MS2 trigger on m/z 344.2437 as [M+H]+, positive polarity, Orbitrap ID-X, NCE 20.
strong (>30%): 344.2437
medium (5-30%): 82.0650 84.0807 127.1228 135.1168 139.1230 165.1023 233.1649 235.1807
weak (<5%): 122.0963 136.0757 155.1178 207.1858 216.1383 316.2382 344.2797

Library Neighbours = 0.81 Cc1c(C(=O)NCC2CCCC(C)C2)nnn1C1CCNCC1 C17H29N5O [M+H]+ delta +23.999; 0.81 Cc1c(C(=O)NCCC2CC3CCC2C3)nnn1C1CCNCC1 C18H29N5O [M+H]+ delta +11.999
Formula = C19H29N5O
Precursor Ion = C19H30N5O+
Diagnostic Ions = 84.0807 = tetrahydropyridinium (piperidine type)
Groups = amide; secondary amine; piperidine
Smiles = Cc1c(C(=O)NC23CC4CC(CC(C4)C2)C3)nnn1C1CCNCC1
